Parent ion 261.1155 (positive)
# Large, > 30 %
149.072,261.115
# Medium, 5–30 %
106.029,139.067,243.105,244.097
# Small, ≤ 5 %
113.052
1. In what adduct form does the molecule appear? [M+H]+
2. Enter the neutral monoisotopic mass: 260.1073
3. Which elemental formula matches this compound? C13H13FN4O
4. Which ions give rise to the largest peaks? 243.105 C13H12FN4+, 149.072 C8H9N2O+, 139.067 C7H8FN2+, 113.052 C5H6FN2+, 106.029 C6H4NO+
5. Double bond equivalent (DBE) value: 9
6. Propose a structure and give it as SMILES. O=C(NCCNc1ncccc1F)c1cccnc1
7. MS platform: Bruker timsTOF Pro 2
8. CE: 20 eV
9. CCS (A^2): 157.0
